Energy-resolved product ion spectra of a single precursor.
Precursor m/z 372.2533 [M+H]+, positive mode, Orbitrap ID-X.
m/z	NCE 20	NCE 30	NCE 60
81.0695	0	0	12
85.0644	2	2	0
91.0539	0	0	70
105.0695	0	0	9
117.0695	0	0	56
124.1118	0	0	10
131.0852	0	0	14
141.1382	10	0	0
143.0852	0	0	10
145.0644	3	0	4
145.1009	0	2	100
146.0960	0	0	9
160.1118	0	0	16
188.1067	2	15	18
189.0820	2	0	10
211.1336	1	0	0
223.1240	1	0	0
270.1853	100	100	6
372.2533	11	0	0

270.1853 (C18H24NO+) is most intense at low collision energy but is overtaken by 145.1009 (C11H13+) at high collision energy.
Question: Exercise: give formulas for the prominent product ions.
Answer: 270.1853 C18H24NO+; 188.1067 C12H14NO+; 160.1118 C11H14N+; 145.1009 C11H13+; 143.0852 C11H11+; 131.0852 C10H11+; 117.0695 C9H9+; 91.0539 C7H7+
Question: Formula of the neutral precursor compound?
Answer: C23H33NO3
Question: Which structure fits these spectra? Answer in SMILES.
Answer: O=C(C1CCC(OCC2CCCO2)CC1)N1CCC(c2ccccc2)CC1
